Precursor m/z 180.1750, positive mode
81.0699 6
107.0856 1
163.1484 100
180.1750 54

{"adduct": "[M+H]+", "candidate_formulas": "C12H21N (+1.8 ppm)", "formula": "C12H21N", "fragments": "163.1484 C12H19+, 81.0699 C6H9+", "rdbe": "3", "groups": "primary amine", "smiles": "CC(N)C12CC3CC(CC(C3)C1)C2", "name": "rimantadine", "instrument": "Orbitrap ID-X", "collision_energy": "NCE 20%"}
